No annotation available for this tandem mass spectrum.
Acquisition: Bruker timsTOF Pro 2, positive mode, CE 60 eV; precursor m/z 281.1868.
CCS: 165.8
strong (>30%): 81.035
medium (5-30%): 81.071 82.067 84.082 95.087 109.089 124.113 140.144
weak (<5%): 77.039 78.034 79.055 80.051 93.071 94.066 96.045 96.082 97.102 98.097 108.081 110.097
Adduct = [M+H]+
Formula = C15H24N2O3
Groups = alcohol, urea, piperidine, furan
Smiles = CC(C)(C)C1CCN(C(=O)NCc2ccco2)CC1O
Name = 4-tert-butyl-N-[(furan-2-yl)methyl]-3-hydroxypiperidine-1-carboxamide
